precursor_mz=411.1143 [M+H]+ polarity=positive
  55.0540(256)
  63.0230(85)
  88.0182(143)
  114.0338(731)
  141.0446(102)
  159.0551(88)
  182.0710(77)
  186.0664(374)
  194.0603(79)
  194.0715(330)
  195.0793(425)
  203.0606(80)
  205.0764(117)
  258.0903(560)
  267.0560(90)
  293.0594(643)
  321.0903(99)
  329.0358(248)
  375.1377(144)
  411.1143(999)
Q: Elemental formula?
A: C22H20Cl2N4
Q: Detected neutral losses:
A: ClH (hydrogen chloride) to 375.1377
Q: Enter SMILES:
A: c1c(Nc2nc3ccccc3c3nc(C4CCCCC4)[nH]c23)ccc(Cl)c1Cl
Q: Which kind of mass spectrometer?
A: Orbitrap ID-X, MSn scans merged into one pseudo-MS2
Q: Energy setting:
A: NCE 20/40/60/75 merged
